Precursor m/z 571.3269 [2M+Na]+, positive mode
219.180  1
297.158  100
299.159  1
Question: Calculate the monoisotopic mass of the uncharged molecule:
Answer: 274.1681
Question: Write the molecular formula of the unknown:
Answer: C16H22N2O2
Question: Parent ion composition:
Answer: C32H44N4NaO4+
Question: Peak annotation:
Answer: 297.158 C16H22N2NaO2+
Question: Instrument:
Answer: Bruker timsTOF Pro 2
Question: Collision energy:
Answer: stepped 20/40/60 eV
Question: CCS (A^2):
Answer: 249.0
